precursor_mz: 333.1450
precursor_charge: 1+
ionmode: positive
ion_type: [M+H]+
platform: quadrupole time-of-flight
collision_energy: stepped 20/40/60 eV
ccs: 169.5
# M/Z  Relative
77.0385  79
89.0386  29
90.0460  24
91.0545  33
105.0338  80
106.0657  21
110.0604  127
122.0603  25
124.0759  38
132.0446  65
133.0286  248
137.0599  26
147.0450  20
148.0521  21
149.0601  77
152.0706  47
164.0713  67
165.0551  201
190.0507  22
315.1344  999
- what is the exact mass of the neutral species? 332.1372
- Which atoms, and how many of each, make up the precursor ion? C17H21N2O5+
- MS2 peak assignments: 315.1344 C17H19N2O4+, 165.0551 C9H9O3+, 133.0286 C8H5O2+
- m/z 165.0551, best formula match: C9H9O3+
- Losses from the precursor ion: H2O (water) to 315.1344
- Anything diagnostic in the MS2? 105.0338 = benzoyl, 91.0545 = benzyl/tropylium, 77.0385 = phenyl
- Give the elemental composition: C17H20N2O5
- Calculate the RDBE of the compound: 9
- Structural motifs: carboxylic acid; amide; methoxy; benzene ring
- Molecular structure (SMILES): COc1ccc(CNC(=O)CCc2c(C)noc2C)cc1C(=O)O
